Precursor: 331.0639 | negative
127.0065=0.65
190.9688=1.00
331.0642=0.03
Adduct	[M-H]-
Candidate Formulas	C10H11ClF2N8O (-0.2 ppm), C12H17ClN4O3S (+0.6 ppm), C13H17F5S2 (+6.0 ppm), C13H15F2N2O4P (-7.8 ppm), C8H21N4O4PS2 (-9.1 ppm); 93 CHNOPSFCl formulas within 10 ppm
Formula	C12H17ClN4O3S
Fragments	190.9688 C5H4ClN2O2S-; 127.0065 C5H4ClN2-
Groups	lactam; sulfonamide; pyridine; aryl chloride
Smiles	CC(C)N1CCC(NS(=O)(=O)c2cc(Cl)cnc2N)C1=O
Instrument	Bruker timsTOF Pro 2
Collision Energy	20/40/60 eV combined
Ccs	184.6
